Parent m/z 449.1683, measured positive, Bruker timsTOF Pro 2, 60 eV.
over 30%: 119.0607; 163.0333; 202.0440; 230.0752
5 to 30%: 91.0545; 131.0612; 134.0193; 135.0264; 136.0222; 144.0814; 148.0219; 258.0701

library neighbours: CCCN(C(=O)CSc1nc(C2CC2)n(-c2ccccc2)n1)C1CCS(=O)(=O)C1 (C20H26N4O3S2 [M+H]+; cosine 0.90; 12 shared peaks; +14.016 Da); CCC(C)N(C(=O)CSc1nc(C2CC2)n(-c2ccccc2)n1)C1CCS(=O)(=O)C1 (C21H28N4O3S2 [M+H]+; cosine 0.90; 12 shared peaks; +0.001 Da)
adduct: [M+H]+
candidate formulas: C21H28N4O3S2 (+1.7 ppm), C16H30ClFN2O9 (-3.0 ppm), C16H32ClF2N4O2PS (-6.7 ppm), C32H20N2O (+7.7 ppm); 240 CHNOPSFCl formulas within 10 ppm
formula: C21H28N4O3S2
fragments: 258.0701 C13H12N3OS+; 230.0752 C12H12N3S+; 202.0440 C10H8N3S+
groups: amide, sulfone, thioether, benzene ring
smiles: CC(C)CN(C(=O)CSc1nc(C2CC2)n(-c2ccccc2)n1)C1CCS(=O)(=O)C1
